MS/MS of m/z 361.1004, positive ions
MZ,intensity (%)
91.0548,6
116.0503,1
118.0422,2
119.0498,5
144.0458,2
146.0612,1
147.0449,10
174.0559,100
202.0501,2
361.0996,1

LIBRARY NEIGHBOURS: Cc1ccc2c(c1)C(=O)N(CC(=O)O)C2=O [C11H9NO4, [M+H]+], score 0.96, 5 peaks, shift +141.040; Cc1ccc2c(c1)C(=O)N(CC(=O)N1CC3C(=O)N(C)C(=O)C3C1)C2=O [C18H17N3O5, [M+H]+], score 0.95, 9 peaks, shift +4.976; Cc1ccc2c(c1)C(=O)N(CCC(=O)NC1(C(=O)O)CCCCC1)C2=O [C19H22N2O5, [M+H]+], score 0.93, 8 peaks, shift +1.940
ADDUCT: [M+H]+
FORMULA: C18H14F2N2O4
PRECURSOR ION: C18H15F2N2O4+
GROUPS: amide, imide, benzene ring
NAME: N-[3-(difluoromethoxy)phenyl]-2-(5-methyl-1,3-dioxo-2,3-dihydro-1H-isoindol-2-yl)acetamide
SMILES: Cc1ccc2c(c1)C(=O)N(CC(=O)Nc1cccc(OC(F)F)c1)C2=O
INSTRUMENT: Bruker timsTOF Pro 2
COLLISION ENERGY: 20/40/60 eV combined
CCS: 180.0
